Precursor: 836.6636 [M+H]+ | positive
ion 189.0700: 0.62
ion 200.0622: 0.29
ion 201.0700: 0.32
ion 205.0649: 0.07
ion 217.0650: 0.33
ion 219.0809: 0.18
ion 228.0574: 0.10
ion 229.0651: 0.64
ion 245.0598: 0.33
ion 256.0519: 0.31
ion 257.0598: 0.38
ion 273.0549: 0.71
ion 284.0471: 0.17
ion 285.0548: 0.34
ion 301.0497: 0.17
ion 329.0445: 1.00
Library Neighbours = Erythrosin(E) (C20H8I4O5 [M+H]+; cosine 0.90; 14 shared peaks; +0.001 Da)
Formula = C20H8I4O5
Class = Organoheterocyclic compounds > Benzopyrans > 1-benzopyrans
Name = Erythrosin B
Smiles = O=C1OC2(c3ccccc31)c1cc(I)c(O)c(I)c1Oc1c2cc(I)c(O)c1I
Instrument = Orbitrap ID-X
Collision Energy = NCE 60
